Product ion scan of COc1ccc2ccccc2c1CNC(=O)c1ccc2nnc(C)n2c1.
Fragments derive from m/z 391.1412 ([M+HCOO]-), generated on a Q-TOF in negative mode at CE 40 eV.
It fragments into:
strong (>30%): 132.057
medium (5-30%): 313.112 330.111 331.110
weak (<5%): 92.038 103.031 152.052 157.050 162.068 244.101 271.100 272.097 330.133 331.118 345.137
CCS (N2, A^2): 192.7
